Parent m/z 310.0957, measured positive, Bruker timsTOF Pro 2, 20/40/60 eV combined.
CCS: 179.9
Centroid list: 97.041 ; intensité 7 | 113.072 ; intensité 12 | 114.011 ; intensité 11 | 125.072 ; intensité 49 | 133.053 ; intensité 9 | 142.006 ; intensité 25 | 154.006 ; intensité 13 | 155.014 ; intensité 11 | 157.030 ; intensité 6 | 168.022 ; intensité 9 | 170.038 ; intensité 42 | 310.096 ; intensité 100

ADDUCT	[M+H]+
FORMULA	C14H16ClN3O3
SMILES	CCn1cc(OCC(=O)Nc2cc(Cl)ccc2OC)cn1
